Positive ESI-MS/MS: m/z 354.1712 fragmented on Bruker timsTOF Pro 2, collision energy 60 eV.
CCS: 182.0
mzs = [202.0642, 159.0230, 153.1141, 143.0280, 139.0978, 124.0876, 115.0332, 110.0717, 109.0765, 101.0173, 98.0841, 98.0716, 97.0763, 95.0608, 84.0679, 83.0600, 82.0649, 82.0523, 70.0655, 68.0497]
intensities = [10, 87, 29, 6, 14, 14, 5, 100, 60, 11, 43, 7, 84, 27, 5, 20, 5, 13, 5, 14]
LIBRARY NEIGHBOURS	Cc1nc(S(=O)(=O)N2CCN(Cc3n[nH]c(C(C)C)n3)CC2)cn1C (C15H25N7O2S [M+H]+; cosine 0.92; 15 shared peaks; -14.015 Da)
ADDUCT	[M+H]+
NEUTRAL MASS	353.1634
FORMULA	C14H23N7O2S
GROUPS	tertiary amine; sulfonamide; piperazine; imidazole
SMILES	N1(Cc2n[nH]c(CC)n2)CCN(S(=O)(=O)c2cn(C)c(C)n2)CC1
